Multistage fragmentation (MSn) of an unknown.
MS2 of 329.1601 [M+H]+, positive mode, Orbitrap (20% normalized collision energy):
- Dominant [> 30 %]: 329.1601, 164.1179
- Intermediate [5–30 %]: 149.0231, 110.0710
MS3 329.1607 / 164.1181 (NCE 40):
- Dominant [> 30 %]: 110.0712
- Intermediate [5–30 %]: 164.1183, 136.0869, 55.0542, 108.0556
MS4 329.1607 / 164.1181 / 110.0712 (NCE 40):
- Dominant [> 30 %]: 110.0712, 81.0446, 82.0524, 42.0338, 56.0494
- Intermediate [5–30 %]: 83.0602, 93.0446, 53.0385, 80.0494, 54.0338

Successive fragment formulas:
C17H21N4O3+, minus C8H7NO3 gives C9H14N3+, minus C4H6 gives C5H8N3+
- MolecularFormula: C17H20N4O3
- Elucidated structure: Cc1cc(N2CCC(NC(=O)c3ccc4c(c3)OCO4)CC2)n[nH]1
